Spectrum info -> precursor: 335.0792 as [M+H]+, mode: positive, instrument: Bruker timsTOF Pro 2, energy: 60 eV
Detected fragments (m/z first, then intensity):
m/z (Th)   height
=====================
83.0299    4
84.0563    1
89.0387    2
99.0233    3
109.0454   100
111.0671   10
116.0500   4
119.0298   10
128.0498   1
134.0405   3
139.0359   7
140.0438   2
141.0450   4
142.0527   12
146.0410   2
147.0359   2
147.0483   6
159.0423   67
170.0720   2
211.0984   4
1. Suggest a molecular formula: C12H13F3N4O2S
2. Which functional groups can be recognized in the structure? aniline nitrogen; sulfonamide; benzene ring; trifluoromethyl
3. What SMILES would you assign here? Cc1nc(NS(=O)(=O)Cc2ccccc2C(F)(F)F)n(C)n1
